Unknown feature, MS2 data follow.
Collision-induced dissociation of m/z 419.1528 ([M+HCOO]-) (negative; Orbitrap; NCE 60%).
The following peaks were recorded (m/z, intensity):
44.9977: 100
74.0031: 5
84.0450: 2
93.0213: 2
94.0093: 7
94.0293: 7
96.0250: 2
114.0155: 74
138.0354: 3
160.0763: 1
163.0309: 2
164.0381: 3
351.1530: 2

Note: [M+HCOO]- assumed; M = 419.1528 - 44.9982 = 374.1546 Da.
Candidates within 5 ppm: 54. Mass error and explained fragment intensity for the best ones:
C14H21ClF2N8 +0.1 ppm, 99%
C12H17F3N10O +1.9 ppm, 99%
C19H20F2N4O2 -2.2 ppm, 100%
C12H20F2N10S -4.1 ppm, 100%
Explained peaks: C19H20F2N4O2 ties C12H20F2N10S. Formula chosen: C19H20F2N4O2 (-2.2 ppm, RDBE 11).
Top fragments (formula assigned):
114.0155 C5H2F2N-, loss of C15H19N3O4
94.0293 C5H4NO-, loss of C15H17F2N3O3
94.0093 C5HFN-, loss of C15H20FN3O4
74.0031 C5N-, loss of C15H21F2N3O4
Fragmentation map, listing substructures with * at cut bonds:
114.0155 *c1c(F)cncc1F
94.0293 *c1cccc(=O)n1*
Formula C19H20F2N4O2 - structure C12CC(CN(C(=O)NC(C)c3c(F)cncc3F)C1)c1cccc(=O)n1C2.
